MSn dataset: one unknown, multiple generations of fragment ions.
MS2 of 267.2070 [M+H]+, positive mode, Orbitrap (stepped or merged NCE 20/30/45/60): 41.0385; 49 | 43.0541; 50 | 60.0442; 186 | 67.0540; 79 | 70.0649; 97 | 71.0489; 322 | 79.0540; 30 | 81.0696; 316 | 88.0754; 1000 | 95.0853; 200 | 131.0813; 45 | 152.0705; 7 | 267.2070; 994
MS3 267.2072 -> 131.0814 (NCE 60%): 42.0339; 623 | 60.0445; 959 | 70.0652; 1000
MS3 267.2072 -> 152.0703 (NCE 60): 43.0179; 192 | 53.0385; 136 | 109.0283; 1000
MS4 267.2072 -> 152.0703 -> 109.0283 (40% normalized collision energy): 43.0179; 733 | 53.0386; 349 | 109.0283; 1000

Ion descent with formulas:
C15H27N2O2+ -(C10H16)-> C5H11N2O2+
C15H27N2O2+ -(C7H17N)-> C8H10NO2+ -(C2H5N)-> C6H5O2+
{"formula": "C15H26N2O2", "smiles": "O=C(NC1CCOC1)NC1CCC2CCCCC2C1", "name": "1-(decahydronaphthalen-2-yl)-3-(oxolan-3-yl)urea"}
